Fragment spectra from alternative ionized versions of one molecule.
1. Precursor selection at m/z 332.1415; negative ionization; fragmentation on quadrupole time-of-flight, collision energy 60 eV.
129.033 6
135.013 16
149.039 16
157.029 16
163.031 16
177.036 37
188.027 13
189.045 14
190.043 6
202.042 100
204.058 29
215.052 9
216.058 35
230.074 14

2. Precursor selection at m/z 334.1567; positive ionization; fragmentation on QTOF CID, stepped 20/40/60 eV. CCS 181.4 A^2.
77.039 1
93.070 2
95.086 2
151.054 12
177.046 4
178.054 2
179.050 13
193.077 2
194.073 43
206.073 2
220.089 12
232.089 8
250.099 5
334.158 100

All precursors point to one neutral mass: 333.1488 from 332.1415 as [M-H]-; 333.1494 from 334.1567 as [M+H]+.
Based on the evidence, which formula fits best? C17H20FN3O3
Peak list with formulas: from the [M-H]- precursor, 230.074 C12H9FN3O-, 216.058 C11H7FN3O-, 204.058 C10H7FN3O-, 202.042 C10H5FN3O-, 163.031 C8H4FN2O-
Connectivity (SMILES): COc1ccc2c(NC3CCOC4(CCOC4)C3)ncnc2c1F
